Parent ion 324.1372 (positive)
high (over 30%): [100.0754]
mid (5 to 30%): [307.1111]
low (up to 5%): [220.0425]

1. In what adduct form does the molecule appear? [M+H]+
2. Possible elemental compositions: C15H21N3O3S (-1.4 ppm), C15H24ClF2NS (+4.1 ppm), C15H19ClFN5 (-4.3 ppm), C7H20ClF2N7O3 (+4.6 ppm); 20 CHNOPSFCl formulas within 5 ppm
3. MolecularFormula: C15H21N3O3S
4. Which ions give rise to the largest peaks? 307.1111 C15H19N2O3S+, 100.0754 C5H10NO+
5. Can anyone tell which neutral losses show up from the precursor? H3N (ammonia) to 307.1111
6. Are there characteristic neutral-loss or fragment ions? 100.0754 = methylene-morpholinium
7. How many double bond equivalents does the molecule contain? 7
8. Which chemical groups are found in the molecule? amide; tertiary amine; morpholine; thiophene
9. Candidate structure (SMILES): NC(=O)c1c(NC(=O)CN2CCOCC2)sc2c1CCCC2
10. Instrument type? Orbitrap ID-X
11. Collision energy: 30% (normalized)
